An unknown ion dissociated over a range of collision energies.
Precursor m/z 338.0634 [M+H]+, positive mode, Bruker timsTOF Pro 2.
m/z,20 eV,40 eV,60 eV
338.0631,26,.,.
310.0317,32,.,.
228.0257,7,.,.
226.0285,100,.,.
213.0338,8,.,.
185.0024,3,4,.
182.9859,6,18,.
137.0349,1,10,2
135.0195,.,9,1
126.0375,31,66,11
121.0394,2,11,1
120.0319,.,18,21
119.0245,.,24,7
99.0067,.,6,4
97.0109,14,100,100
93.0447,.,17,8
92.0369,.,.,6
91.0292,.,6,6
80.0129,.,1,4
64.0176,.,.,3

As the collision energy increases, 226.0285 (C8H8N3O3S+) gives way to 97.0109 (C5H5S+) as the dominant ion.
fragments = 310.0317 C12H12N3O3S2+, 226.0285 C8H8N3O3S+, 182.9859 C6H3N2O3S+, 126.0375 C6H8NS+, 121.0394 C6H5N2O+, 120.0319 C6H4N2O+, 119.0245 C6H3N2O+, 97.0109 C5H5S+
formula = C14H15N3O3S2
name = 3-ethyl-N-methyl-N-[(thiophen-3-yl)methyl]-[1,2]oxazolo[5,4-b]pyridine-5-sulfonamide
smiles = CCc1noc2ncc(S(=O)(=O)N(C)Cc3ccsc3)cc12
